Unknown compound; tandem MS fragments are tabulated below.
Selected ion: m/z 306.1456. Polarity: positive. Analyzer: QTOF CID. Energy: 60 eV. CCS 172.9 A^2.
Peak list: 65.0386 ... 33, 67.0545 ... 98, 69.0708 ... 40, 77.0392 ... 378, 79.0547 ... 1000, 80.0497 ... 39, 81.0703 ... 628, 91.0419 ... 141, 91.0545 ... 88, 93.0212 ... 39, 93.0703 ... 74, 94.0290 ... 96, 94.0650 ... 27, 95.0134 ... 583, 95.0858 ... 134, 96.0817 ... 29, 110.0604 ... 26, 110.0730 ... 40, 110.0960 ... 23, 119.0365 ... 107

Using [M+H]+, the arithmetic 306.1456 - 1.0073 gives 305.1383 Da for M.
Mass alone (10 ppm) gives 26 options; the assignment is C15H19N3O4, error +2.5 ppm, RDBE 8.
What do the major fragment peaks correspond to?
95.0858 C7H11+, loss of C8H9N3O4
94.0290 C5H4NO+, loss of C10H16N2O3
91.0419 C6H5N+, loss of C9H15N2O4
81.0703 C6H9+, loss of C9H11N3O4
79.0547 C6H7+, loss of C9H13N3O4
77.0392 C6H5+, loss of C9H15N3O4
67.0545 C5H7+, loss of C10H13N3O4
Fragment-to-structure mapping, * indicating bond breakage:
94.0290 *NC(=O)C(*)(C)C=C
81.0703 *CCC(*)(C)C=C
79.0547 *CCC(*)(C)C=C
67.0545 *CC(*)(C)C=C
Note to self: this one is C=CC(C)(CCOC)C(=O)NCc1noc(-c2ccco2)n1, C15H19N3O4.
